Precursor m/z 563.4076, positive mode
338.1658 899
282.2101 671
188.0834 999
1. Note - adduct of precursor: [2M+H]+
2. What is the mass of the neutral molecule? 281.1991
3. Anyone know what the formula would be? C16H27NO3
4. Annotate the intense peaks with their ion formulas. 188.0834 C12H12O2+
5. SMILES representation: O=C(O)C(CNC(=O)C1CCCCCCC1)CC1CC1
6. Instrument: Bruker timsTOF Pro 2
7. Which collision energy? stepped 20/40 eV
8. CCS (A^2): 236.1
